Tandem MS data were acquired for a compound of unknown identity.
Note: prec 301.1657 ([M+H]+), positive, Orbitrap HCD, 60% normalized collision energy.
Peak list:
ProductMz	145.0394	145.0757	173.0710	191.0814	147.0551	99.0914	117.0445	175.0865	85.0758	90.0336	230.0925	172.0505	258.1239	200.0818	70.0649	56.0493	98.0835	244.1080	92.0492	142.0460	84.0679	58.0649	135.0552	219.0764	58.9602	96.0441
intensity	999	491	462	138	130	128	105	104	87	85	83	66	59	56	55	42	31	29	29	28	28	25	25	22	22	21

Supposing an [M+H]+ ion, M works out to 301.1657 - 1.0073 = 300.1584 Da.
Considering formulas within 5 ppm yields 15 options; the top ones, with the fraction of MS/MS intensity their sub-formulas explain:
C16H20N4O2 -0.7 ppm, 98%
C8H22ClFN8O -1.6 ppm, 38%
C9H20N10S -3.0 ppm, 39%
C9H17FN10O +4.5 ppm, 58%
Discriminating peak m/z 230.0925: C16H20N4O2 explains as C12H12N3O2+; C9H17FN10O has no candidate.
Top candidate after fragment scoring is C16H20N4O2 at -0.7 ppm with RDBE 9.
What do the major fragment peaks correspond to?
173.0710 C10H9N2O+, loss of C6H12N2O
147.0551 C8H7N2O+, loss of C8H14N2O
145.0757 C9H9N2+, loss of C7H12N2O2
145.0394 C8H5N2O+, loss of C8H16N2O
99.0914 C5H11N2+, loss of C11H10N2O2
This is 1-ETHYL-3-(4-METHYLPIPERAZINE-1-CARBONYL)-1,2-DIHYDROQUINOXALIN-2-ONE (C16H20N4O2): CCn1c(=O)c(C(=O)N2CCN(C)CC2)nc2ccccc21
